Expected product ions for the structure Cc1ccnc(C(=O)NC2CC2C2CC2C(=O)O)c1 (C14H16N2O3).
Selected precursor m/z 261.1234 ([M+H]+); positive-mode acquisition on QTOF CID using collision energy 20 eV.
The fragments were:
261.1240	999
243.1134	819
225.1030	212
201.1028	263
197.1083	48
149.0717	48
148.0638	83
138.0557	115
137.0715	154
120.0449	724
119.0606	37
107.0496	186
92.0497	516
81.0702	41
79.0541	94
Ion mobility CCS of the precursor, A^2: 157.1
